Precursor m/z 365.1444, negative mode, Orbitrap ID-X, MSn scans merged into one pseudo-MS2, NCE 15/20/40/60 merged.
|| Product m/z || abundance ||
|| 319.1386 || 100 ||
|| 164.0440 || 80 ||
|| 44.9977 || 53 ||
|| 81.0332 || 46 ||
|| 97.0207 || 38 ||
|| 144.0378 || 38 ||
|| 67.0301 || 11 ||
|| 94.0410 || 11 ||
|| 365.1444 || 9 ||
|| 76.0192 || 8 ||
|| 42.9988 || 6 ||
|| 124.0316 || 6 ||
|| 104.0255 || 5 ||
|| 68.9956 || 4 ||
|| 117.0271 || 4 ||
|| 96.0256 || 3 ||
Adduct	[M+HCOO]-
Candidate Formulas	C13H19F3N4O2 (+0.6 ppm), C16H21FN4S (-2.8 ppm), C12H23F3O6 (+4.8 ppm); 18 CHNOPSFCl formulas within 5 ppm
Formula	C13H19F3N4O2
Fragments	319.1386 C13H18F3N4O2-; 164.0440 C5H5F3N3-; 144.0378 C5H4F2N3-; 81.0332 C3H3N3-; 67.0301 C3H3N2-
Rdbe	5
Groups	urea; pyrazole; trifluoromethyl
Smiles	CC1(C)CC(NC(=O)Nc2cnn(CC(F)(F)F)c2)CCO1
